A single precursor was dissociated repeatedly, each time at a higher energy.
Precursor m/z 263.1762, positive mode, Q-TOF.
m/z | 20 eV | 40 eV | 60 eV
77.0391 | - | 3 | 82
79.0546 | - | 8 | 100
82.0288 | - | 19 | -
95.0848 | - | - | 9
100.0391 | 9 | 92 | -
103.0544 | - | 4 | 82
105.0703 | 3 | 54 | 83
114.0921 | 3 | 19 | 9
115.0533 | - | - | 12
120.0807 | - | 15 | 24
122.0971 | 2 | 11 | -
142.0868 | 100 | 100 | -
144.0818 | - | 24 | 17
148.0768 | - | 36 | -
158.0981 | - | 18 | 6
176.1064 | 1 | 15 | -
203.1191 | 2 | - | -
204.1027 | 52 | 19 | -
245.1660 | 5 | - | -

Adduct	[M+H]+
Fragments	204.1027 C12H14NO2+; 176.1064 C11H14NO+; 158.0981 C11H12N+; 148.0768 C9H10NO+; 144.0818 C10H10N+; 142.0868 C7H12NO2+; 122.0971 C8H12N+; 120.0807 C8H10N+
Formula	C15H22N2O2
Smiles	CCCNC(=O)CCC(=O)Nc1c(C)cccc1C
